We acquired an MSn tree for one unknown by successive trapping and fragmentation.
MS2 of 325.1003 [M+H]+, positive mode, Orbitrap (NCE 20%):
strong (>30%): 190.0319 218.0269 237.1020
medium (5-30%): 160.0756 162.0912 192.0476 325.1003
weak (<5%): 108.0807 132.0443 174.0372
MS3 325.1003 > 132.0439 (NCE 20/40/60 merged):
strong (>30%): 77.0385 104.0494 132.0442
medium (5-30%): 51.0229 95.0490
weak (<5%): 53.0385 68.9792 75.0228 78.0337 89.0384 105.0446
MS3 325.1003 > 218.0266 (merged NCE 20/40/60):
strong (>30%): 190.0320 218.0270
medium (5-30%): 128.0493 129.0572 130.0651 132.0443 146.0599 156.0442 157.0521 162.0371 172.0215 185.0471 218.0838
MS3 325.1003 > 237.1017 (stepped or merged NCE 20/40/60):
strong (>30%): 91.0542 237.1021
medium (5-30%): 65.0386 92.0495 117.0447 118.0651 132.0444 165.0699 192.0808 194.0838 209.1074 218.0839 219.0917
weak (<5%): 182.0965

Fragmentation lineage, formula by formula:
C18H17N2O2S+ -(C10H11NOS)-> C8H6NO+
C18H17N2O2S+ -(C7H9N)-> C11H8NO2S+
C18H17N2O2S+ -(C3H4OS)-> C15H13N2O+
{"formula": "C18H16N2O2S", "smiles": "Cc1ccc(N2C(=O)CCSC23C(=O)Nc2ccccc23)cc1"}
